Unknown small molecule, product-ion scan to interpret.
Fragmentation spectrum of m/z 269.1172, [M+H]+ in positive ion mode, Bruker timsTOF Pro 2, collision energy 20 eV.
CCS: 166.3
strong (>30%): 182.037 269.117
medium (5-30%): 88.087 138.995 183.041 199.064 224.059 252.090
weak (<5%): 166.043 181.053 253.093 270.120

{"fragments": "252.090 C12H15ClN3O+; 224.059 C10H11ClN3O+; 182.037 C9H9ClNO+; 166.043 C9H9ClN+; 138.995 C7H4ClO+; 88.087 C3H10N3+", "neutral_losses": "H3N (ammonia) to 252.090; C2H7N (dimethylamine or ethylamine) to 224.059", "formula": "C12H17ClN4O", "rdbe": "6", "smiles": "CCNC(N)=NCCNC(=O)c1ccc(Cl)cc1", "name": "N-(2-{[amino(ethylamino)methylidene]amino}ethyl)-4-chlorobenzamide"}
